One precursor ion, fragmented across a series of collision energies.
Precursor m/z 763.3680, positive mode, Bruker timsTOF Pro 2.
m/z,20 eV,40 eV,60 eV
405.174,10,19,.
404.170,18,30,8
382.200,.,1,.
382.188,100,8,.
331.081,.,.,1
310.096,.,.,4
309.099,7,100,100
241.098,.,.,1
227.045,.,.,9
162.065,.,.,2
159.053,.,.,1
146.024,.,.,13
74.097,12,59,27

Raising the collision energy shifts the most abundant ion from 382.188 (C20H24N5O3+) to 309.099 (C16H13N4O3+).
ADDUCT: [2M+H]+
FRAGMENTS: 382.188 C20H24N5O3+, 309.099 C16H13N4O3+, 146.024 C8H4NO2+, 74.097 C4H12N+
FORMULA: C20H23N5O3
NAME: N-[2-(diethylcarbamoyl)phenyl]-5-[(4-methyl-1H-pyrazol-1-yl)methyl]-1,2-oxazole-3-carboxamide
SMILES: CCN(CC)C(=O)c1ccccc1NC(=O)c1cc(Cn2cc(C)cn2)on1
